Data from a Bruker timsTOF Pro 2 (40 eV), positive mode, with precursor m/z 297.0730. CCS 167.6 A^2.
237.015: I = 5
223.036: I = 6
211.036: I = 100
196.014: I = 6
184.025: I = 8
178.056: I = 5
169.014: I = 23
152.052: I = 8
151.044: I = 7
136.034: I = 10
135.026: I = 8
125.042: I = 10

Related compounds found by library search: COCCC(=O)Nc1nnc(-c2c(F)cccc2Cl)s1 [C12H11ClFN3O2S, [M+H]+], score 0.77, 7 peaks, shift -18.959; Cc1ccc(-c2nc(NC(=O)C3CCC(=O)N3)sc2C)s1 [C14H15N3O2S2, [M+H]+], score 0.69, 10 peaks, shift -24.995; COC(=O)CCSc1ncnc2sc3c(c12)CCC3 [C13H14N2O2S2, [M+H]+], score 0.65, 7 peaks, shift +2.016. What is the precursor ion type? [M+H]+. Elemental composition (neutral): C13H16N2O2S2. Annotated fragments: 237.015 C10H9N2OS2+; 223.036 C10H11N2S2+; 211.036 C9H11N2S2+; 196.014 C8H8N2S2+. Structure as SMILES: s1c(NC(=O)CCOC)nc(-c2ccc(C)s2)c1C.
